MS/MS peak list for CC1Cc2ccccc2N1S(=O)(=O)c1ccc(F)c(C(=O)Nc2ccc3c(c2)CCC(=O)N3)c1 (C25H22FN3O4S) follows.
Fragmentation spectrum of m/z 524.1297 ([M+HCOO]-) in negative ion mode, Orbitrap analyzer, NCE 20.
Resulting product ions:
187.051 <100%>
290.065 <9%>
478.124 <100%>
